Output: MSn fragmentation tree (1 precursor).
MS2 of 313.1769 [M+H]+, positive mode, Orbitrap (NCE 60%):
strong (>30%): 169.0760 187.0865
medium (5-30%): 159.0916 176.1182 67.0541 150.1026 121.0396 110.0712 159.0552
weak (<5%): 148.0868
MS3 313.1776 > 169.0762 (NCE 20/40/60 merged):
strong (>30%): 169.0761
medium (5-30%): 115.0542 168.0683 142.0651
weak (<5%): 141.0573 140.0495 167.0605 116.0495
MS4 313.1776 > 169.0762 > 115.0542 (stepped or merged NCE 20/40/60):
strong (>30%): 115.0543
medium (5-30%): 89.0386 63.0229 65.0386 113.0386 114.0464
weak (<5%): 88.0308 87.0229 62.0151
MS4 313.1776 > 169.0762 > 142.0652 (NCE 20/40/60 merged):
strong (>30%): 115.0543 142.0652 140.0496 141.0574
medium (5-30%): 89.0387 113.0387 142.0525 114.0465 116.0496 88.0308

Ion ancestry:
C16H21N6O+ -(C5H12N4O)-> C11H9N2+ -(C2H2N2)-> C9H7+
C16H21N6O+ -(C5H12N4O)-> C11H9N2+ -(CHN)-> C10H8N+
Molecular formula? C16H20N6O. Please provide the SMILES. NC(=O)c1cnccc1N1CCC(c2nnc3n2CCC3)CC1.
